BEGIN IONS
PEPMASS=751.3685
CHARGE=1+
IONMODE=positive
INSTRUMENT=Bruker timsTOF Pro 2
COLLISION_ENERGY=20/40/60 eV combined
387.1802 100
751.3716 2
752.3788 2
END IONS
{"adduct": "[2M+Na]+", "formula": "C21H24N4O2"}
